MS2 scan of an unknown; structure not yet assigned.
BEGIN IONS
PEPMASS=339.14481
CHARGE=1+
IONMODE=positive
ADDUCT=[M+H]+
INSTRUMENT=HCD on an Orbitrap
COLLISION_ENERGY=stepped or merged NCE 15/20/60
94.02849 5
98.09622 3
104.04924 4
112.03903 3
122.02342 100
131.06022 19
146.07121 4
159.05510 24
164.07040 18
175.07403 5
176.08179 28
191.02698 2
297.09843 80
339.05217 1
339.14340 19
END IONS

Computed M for [M+H]+: 339.14481 - 1.0073 = 338.1375
28 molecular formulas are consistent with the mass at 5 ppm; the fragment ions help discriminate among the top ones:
C18H18N4O3 -1.1 ppm, 99%
C9H20FN8O3P -1.4 ppm, 84%
C12H19N8O2P +2.0 ppm, 72%
Final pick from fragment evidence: C18H18N4O3, at -1.1 ppm, RDBE 12.
Taking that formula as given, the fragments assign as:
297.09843 C15H13N4O3+, loss of propene (C3H6)
176.08179 C9H10N3O+, loss of C9H9NO2
164.07040 C9H10NO2+, loss of C9H9N3O
159.05510 C9H7N2O+, loss of C9H12N2O2
131.06022 C8H7N2+, loss of C10H12N2O3
122.02342 C6H4NO2+, loss of C12H15N3O
94.02849 C5H4NO+, loss of C13H15N3O2
These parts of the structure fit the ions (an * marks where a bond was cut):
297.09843 *Oc1ccc(C(=O)NCc2nccnc2-c2ccco2)cn1
176.08179 *NCc1nccnc1-c1ccco1
164.07040 *C(=O)c1ccc(OC(C)C)nc1
159.05510 *Cc1nccnc1-c1ccco1
ID: CC(C)Oc1ccc(C(=O)NCc2nccnc2-c2ccco2)cn1  FORMULA: C18H18N4O3
